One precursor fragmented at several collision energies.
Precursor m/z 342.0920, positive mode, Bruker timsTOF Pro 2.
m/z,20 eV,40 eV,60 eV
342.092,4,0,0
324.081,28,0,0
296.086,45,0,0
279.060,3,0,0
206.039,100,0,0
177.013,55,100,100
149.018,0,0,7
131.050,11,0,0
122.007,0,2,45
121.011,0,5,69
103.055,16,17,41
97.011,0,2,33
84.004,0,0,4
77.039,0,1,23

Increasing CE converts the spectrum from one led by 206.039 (C9H8N3OS+) to one led by 177.013 (C8H5N2OS+).
Which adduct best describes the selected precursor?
[M+H]+
Dominant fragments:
324.081 C17H14N3O2S+, 296.086 C16H14N3OS+, 206.039 C9H8N3OS+, 177.013 C8H5N2OS+, 131.050 C9H7O+, 103.055 C8H7+, 77.039 C6H5+
Formula:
C17H15N3O3S
What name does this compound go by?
2-phenyl-3-{[5-(thiophen-2-yl)-1H-pyrazol-3-yl]formamido}propanoic acid
Output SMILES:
c1cccc(C(CNC(=O)c2cc(-c3cccs3)[nH]n2)C(=O)O)c1
